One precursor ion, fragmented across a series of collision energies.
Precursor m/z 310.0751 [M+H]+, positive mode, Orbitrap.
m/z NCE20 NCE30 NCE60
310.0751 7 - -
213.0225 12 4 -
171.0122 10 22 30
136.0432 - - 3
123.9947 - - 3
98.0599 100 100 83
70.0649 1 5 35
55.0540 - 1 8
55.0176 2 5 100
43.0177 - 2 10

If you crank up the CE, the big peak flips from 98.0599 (C5H8NO+) to 55.0176 (C3H3O+).
1. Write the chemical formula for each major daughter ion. 213.0225 C9H7ClFN2O+; 171.0122 C7H5ClFN2+; 98.0599 C5H8NO+; 70.0649 C4H8N+; 55.0176 C3H3O+
2. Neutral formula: C14H13ClFN3O2
3. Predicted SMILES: O=C1CCCC(Cc2nc(-c3ccc(Cl)cc3F)no2)N1
4. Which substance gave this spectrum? 6-{[3-(4-chloro-2-fluorophenyl)-1,2,4-oxadiazol-5-yl]methyl}piperidin-2-one
